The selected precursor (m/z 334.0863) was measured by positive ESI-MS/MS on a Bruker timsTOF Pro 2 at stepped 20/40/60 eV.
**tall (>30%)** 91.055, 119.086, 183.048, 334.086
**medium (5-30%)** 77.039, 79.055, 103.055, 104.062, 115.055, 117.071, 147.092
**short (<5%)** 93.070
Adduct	[M+H]+
Candidate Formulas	C16H11N7S (-1.9 ppm), C15H15N3O4S (+2.1 ppm), C17H16ClNO4 (+6.7 ppm); 76 CHNOPSFCl formulas within 10 ppm
Formula	C15H15N3O4S
Fragments	183.048 C9H11O2S+, 119.086 C9H11+, 91.055 C7H7+
Groups	sulfonamide, benzene ring, furan
Smiles	CC(C)c1ccc(S(=O)(=O)Nc2nnc(-c3ccco3)o2)cc1
